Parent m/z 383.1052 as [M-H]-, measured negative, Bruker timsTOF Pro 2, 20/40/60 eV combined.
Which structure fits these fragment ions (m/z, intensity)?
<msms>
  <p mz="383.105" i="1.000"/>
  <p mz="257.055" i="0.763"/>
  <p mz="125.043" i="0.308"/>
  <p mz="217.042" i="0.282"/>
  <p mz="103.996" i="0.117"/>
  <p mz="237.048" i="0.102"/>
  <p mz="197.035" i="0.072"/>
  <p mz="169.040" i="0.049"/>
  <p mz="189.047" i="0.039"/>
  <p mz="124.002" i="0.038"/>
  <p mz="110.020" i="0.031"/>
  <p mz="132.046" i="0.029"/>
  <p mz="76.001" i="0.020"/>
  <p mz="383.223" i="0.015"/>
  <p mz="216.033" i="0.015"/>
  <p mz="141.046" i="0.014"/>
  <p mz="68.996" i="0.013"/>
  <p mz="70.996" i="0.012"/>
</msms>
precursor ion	C18H18F3N2O2S-
formula	C18H19F3N2O2S
rdbe	9
name	5-ethyl-4-methyl-N-{2-methyl-5-[(2,2,2-trifluoroethyl)carbamoyl]phenyl}thiophene-2-carboxamide
smiles	CCc1sc(C(=O)Nc2cc(C(=O)NCC(F)(F)F)ccc2C)cc1C
